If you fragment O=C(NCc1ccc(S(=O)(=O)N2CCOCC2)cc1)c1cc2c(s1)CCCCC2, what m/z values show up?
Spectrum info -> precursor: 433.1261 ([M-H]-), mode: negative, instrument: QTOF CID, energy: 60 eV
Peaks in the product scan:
112.9816 , 11; 139.9919 , 11 "C6H4O2S-"; 150.0226 , 21 "C4H8NO3S-"; 151.0581 , 100 "C9H11S-"; 165.9970 , 35 "C7H4NO2S-"; 226.0547 , 7 "C10H12NO3S-"
